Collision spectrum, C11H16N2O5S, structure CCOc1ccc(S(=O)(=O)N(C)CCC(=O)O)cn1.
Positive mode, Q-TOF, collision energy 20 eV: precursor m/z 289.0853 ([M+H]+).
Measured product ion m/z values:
Tall [above 30% of base peak]: m/z 289.0858, 229.0644, 201.0334
Medium [5-30%]: m/z 261.0542, 203.0313, 186.0228, 157.9909
Short [below 5%]: m/z 204.0327
CCS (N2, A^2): 160.8
